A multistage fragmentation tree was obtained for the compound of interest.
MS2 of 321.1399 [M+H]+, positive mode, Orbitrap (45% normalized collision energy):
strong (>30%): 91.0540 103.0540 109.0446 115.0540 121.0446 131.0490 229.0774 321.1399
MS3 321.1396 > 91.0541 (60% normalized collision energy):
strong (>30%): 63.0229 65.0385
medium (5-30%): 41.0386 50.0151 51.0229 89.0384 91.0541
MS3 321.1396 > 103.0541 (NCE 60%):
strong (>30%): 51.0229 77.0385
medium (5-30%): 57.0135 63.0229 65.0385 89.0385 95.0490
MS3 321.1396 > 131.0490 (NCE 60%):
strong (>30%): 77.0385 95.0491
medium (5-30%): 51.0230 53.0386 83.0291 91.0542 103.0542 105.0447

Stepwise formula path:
C20H18FN2O+ -(C13H11FN2O)-> C7H7+
C20H18FN2O+ -(C12H11FN2O)-> C8H7+
1. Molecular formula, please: C20H17FN2O
2. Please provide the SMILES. Cc1noc2c1N=C(c1ccc(F)cc1)CC(c1ccccc1)C2
